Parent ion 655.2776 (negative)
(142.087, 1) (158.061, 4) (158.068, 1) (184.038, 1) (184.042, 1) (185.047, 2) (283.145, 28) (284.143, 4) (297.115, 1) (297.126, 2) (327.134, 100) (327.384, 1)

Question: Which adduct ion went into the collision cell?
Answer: [2M-H]-
Question: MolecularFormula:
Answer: C18H20N2O4
Question: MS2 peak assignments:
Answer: 327.134 C18H19N2O4-, 283.145 C17H19N2O2-, 158.061 C10H8NO-
Question: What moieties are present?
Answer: carboxylic acid; amide; benzene ring; pyridine; pyrrolidine
Question: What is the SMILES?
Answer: CC1CN(C(=O)Cn2ccc(=O)c3ccccc32)CC1(C)C(=O)O
Question: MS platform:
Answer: Bruker timsTOF Pro 2
Question: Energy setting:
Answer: 40 eV
Question: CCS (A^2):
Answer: 250.3
